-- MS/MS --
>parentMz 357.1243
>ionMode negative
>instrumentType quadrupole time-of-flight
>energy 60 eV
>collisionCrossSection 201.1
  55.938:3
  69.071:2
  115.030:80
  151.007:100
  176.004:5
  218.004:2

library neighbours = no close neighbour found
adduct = [M-H]-
formula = C17H19ClN6O
fragments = 176.004 C8H3ClN3-, 151.007 C7H4ClN2-, 115.030 C7H3N2-
smiles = Cn1nccc1N1CCCC(NC(=O)c2n[nH]c3ccc(Cl)cc23)C1
